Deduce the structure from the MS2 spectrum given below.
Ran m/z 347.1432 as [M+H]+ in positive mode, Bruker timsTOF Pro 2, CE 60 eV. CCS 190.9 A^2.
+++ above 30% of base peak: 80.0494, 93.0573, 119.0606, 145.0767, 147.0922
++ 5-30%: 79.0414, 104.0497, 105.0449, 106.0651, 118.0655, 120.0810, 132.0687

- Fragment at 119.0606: C7H7N2+
- Loss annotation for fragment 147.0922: C9H12O3S
- what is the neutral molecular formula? C18H22N2O3S
- 2D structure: CCCOc1ccc(S(=O)(=O)N2CCCC2c2ccncc2)cc1
